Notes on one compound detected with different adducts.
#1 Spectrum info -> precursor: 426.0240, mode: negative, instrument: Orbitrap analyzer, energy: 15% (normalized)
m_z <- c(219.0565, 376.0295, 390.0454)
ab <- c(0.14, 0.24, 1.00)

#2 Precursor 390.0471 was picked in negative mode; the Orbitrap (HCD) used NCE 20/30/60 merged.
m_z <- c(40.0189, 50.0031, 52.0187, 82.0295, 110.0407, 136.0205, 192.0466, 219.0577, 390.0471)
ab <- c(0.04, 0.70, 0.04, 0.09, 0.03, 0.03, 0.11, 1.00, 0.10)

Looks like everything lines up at 391.0546 from 426.0240 as [M+Cl]-, 391.0544 from 390.0471 as [M-H]- neutral.
Question: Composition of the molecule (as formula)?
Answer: C18H12ClF2N3O3
Question: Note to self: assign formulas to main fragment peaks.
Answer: from the [M-H]- precursor, 219.0577 C11H8FN2O2-
Question: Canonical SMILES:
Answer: COc1cc(=O)n(-c2ccc(F)cc2)nc1C(=O)Nc1ccc(F)c(Cl)c1
